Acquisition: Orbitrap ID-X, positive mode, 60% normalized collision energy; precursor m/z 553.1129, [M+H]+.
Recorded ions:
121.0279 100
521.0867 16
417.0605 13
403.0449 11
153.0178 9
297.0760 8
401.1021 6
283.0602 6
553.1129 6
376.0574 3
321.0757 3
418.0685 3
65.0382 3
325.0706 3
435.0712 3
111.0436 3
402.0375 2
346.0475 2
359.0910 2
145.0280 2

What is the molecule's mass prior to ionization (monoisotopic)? 552.1056. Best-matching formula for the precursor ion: C31H21O10+. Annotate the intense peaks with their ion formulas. 521.0867 C30H17O9+, 417.0605 C23H13O8+, 153.0178 C7H5O4+. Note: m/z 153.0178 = C7H5O4+. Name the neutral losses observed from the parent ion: CH4O (methanol) to 521.0867. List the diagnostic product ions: 153.0178 = flavonoid A-ring RDA ion (1,3A+). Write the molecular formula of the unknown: C31H20O10. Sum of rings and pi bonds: 22. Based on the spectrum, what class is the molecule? Phenylpropanoids and polyketides > Flavonoids. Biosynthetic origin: Shikimates and Phenylpropanoids > Flavonoids > Flavones. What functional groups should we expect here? phenol, methoxy, benzene ring. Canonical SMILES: COc1ccc(-c2cc(=O)c3c(O)cc(O)cc3o2)cc1-c1c(O)cc(O)c2c(=O)cc(-c3ccc(O)cc3)oc12. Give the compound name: Bilobetin. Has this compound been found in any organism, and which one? Ginkgo biloba, Taxus baccata, Selaginella willdenowii and 3 more.
